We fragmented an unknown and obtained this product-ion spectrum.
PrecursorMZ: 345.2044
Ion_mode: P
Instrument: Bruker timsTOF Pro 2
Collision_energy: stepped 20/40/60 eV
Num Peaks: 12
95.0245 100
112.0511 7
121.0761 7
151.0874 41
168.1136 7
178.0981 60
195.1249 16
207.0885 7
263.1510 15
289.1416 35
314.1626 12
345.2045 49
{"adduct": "[M+H]+", "formula": "C17H24N6O2", "smiles": "CN1C(=O)CC(NC(=O)c2cnn(C(C)(C)C)c2)C1c1ccnn1C"}
